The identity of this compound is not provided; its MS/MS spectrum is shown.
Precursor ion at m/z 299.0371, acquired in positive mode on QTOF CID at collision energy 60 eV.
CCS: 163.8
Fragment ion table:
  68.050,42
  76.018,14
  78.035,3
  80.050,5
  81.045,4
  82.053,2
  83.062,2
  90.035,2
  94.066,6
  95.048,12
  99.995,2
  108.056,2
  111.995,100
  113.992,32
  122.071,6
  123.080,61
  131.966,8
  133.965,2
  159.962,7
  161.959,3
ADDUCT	[M+H]+
FORMULA	C11H11ClN4O2S
GROUPS	pyridine, aryl chloride
SMILES	O=S(=O)(Cc1nc(C2CC2)n[nH]1)c1ncccc1Cl
NAME	3-chloro-2-[(3-cyclopropyl-1H-1,2,4-triazol-5-yl)methanesulfonyl]pyridine
